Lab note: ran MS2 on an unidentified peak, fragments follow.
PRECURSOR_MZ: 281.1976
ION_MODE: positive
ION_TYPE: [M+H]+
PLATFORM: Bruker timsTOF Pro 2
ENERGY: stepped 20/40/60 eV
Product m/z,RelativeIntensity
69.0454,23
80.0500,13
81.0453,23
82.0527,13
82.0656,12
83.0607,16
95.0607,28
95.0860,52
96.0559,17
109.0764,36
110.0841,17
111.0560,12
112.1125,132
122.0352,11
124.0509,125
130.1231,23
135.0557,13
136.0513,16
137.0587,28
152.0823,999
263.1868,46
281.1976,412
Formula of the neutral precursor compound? C14H24N4O2. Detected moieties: alcohol, urea, pyrazole. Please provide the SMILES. CCc1nn(C)cc1NC(=O)NCC1(O)CCCCC1. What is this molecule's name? 3-(3-ethyl-1-methyl-1H-pyrazol-4-yl)-1-[(1-hydroxycyclohexyl)methyl]urea.
